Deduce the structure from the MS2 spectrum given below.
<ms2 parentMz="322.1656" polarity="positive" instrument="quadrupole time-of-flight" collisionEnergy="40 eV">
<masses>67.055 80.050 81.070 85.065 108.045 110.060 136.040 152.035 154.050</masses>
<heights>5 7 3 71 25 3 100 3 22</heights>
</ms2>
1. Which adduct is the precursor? [M+H]+
2. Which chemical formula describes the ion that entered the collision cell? C17H24NO5+
3. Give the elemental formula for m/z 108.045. C6H6NO+
4. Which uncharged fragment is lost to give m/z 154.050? C10H16O2
5. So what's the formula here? C17H23NO5
6. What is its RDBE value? 7
7. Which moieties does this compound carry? carboxylic acid; amide; benzene ring
8. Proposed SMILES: CC(C)Oc1ccc(C(=O)O)cc1NC(=O)CC1CCCCO1
